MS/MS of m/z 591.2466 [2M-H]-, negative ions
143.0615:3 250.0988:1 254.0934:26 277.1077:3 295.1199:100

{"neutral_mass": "296.1273", "formula": "C16H16N4O2", "fragments": "295.1199 C16H15N4O2-; 254.0934 C14H12N3O2-", "groups": "amide; alcohol; nitrile; benzene ring; pyrrolidine; pyrazole", "smiles": "N#CCC1(O)CCN(C(=O)c2c[nH]nc2-c2ccccc2)C1", "name": "2-[3-hydroxy-1-(3-phenyl-1H-pyrazole-4-carbonyl)pyrrolidin-3-yl]acetonitrile", "instrument": "Bruker timsTOF Pro 2", "collision_energy": "stepped 20/40/60 eV", "ccs": "239.4"}
